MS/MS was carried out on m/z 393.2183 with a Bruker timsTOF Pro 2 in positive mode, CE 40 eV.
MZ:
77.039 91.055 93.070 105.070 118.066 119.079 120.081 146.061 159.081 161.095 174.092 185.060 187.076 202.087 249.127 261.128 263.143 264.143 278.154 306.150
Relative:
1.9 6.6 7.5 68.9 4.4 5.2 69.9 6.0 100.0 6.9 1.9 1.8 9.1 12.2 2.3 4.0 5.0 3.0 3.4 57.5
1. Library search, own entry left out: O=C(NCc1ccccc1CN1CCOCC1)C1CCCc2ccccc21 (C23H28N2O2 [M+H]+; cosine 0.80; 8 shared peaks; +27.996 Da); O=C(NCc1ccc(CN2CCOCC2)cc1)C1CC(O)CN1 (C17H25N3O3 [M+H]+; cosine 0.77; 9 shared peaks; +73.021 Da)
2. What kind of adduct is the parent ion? [M+H]+
3. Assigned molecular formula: C24H28N2O3
4. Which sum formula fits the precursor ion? C24H29N2O3+
5. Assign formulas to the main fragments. 159.081 C11H11O+, 120.081 C8H10N+, 105.070 C8H9+
6. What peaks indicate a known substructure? 91.055 = benzyl/tropylium
7. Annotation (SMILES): Cc1ccc2c(CC(=O)NCc3ccc(CN4CCOCC4)cc3)coc2c1C
